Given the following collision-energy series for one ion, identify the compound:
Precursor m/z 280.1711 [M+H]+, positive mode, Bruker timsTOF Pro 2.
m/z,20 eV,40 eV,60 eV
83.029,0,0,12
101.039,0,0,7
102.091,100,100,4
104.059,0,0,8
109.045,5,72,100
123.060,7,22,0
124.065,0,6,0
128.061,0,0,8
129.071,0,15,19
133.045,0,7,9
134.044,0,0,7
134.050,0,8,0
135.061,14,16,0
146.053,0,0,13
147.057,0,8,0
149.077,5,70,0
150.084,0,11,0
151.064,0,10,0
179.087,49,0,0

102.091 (C5H12NO+) rules the low-energy spectrum, and 109.045 (C7H6F+) rules the high-energy one.
- Annotate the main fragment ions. 179.087 C11H12FO+; 149.077 C10H10F+; 146.053 C10H7F+; 135.061 C9H8F+; 123.060 C8H8F+; 109.045 C7H6F+; 102.091 C5H12NO+
- Elemental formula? C16H22FNO2
- Please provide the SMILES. CC(C)CC(=O)NC1(c2cccc(F)c2)CCOCC1
